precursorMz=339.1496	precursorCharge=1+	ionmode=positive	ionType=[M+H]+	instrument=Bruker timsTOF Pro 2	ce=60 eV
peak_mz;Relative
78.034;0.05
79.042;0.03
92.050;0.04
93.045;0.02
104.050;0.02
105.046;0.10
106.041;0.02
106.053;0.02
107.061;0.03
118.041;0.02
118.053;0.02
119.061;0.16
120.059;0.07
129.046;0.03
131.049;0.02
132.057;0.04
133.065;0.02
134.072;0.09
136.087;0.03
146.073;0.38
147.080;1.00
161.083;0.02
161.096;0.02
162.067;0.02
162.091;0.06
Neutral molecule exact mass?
338.1413
Determine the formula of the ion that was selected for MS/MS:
C15H23N4O3S+
Peak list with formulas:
146.073 C8H8N3+, 134.072 C7H8N3+, 132.057 C7H6N3+, 92.050 C6H6N+, 78.034 C5H4N+
Interpret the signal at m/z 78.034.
C5H4N+
Mass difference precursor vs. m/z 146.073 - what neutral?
C7H15NO3S
Which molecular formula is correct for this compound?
C15H22N4O3S
Degree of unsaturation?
7
Which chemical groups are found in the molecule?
sulfonamide, pyridine, morpholine, pyrazole
Write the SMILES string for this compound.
CCC1(C)COCCN1S(=O)(=O)c1cnc2c(c1)c(C)nn2C
